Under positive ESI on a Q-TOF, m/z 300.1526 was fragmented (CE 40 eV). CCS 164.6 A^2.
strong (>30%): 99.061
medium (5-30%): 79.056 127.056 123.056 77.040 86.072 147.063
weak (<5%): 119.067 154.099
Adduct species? [M+H]+
What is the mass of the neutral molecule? 299.1445
What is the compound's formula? C14H19F2N3O2
Give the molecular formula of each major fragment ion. 147.063 C7H9F2O+; 119.067 C6H9F2+; 99.061 C6H8F+; 86.072 C3H8N3+
Detected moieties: amide
Compound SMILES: CN(Cc1noc(C2CC2)n1)C(=O)C1CCCCC1(F)F
